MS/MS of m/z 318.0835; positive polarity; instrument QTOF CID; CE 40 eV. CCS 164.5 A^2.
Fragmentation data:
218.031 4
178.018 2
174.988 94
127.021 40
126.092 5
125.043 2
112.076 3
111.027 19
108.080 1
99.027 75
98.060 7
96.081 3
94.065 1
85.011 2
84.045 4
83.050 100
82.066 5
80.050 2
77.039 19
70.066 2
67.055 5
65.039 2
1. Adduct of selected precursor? [M+H]+
2. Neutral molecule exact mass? 317.0756
3. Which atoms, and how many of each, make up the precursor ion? C13H20NO4S2+
4. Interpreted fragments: 174.988 C6H7O2S2+; 99.027 C5H7S+; 83.050 C5H7O+
5. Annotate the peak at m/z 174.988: C6H7O2S2+
6. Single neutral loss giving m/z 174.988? C7H13NO2
7. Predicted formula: C13H19NO4S2
8. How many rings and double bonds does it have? 5
9. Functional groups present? sulfonamide; morpholine; thiophene
10. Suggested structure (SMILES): CCc1ccc(S(=O)(=O)N2CCOCC23CCOC3)s1
